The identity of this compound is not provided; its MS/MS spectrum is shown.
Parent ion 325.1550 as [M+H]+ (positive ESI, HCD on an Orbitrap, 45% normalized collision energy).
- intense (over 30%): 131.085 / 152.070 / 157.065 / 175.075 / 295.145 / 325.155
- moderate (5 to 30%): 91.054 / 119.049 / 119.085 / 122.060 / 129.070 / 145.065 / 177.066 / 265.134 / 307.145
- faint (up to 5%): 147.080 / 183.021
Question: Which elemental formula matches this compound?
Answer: C19H20N2O3
Question: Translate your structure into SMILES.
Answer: n1cc(NC(=O)c2cccc(C3CCOC3)c2)cc2c1CCOC2
